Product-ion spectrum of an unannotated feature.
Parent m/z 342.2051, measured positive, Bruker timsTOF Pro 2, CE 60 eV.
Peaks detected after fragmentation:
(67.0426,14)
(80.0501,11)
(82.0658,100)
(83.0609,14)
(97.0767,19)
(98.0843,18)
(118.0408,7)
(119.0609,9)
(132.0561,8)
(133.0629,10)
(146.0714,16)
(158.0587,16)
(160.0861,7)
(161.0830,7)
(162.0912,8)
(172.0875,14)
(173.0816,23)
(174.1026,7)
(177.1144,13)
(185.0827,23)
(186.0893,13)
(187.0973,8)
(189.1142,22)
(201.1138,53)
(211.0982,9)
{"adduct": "[M+H]+", "precursor_ion": "C17H24N7O+", "formula": "C17H23N7O", "groups": "tertiary amine, aniline nitrogen, nitrile, piperazine", "smiles": "CCc1nnc(N2CCN(C)C(c3nc(C)no3)C2)c(C#N)c1CC"}
